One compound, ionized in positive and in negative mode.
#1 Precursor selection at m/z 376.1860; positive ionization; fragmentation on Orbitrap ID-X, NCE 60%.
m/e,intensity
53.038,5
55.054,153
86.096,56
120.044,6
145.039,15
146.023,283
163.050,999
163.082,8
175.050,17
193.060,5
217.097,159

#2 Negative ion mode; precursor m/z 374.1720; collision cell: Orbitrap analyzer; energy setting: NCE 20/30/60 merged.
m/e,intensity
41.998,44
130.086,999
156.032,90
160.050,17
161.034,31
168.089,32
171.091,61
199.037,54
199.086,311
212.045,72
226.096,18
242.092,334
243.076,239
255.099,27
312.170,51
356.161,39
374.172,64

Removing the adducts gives 375.1787 from 376.1860 as [M+H]+; 375.1793 from 374.1720 as [M-H]-.
- Based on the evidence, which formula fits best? C19H25N3O5
- What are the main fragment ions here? from the [M-H]- precursor, 356.161 C19H22N3O4-, 312.170 C18H22N3O2-, 243.076 C13H11N2O3-, 41.998 CNO-
- Can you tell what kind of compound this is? Organic acids and derivatives > Carboxylic acids and derivatives
- Which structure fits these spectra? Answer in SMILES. CC(C)CC(NC(=O)C(C(C)C)n1c(=O)[nH]c2ccccc2c1=O)C(=O)O
- Common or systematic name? EiM07-17670
